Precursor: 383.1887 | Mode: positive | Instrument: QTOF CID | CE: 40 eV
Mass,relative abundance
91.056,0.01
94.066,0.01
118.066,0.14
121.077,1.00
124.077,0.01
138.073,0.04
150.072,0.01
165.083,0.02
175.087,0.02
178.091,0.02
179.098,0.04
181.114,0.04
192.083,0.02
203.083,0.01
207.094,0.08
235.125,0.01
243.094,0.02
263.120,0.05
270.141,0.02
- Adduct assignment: [M+H]+
- Which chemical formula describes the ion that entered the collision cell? C21H24FN4O2+
- Formula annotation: C21H23FN4O2
- Total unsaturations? 12
- Structural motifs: amide, lactam, aniline nitrogen, benzene ring, pyridine, piperazine, aryl fluoride
- Structure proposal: CN1C(=O)CC(C(=O)N2CCN(c3ccccc3F)CC2)C1c1cccnc1
